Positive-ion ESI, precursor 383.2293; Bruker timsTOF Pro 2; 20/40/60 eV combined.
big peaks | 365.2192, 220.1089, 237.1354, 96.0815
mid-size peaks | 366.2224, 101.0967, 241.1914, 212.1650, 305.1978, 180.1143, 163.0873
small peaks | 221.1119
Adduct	[M+H]+
Neutral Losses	H2O (water) to 365.2192
Formula	C18H30N4O5
Smiles	COC(CC(C)C)C(=O)NCC1(O)CCN(C(=O)Cc2nonc2C)CC1
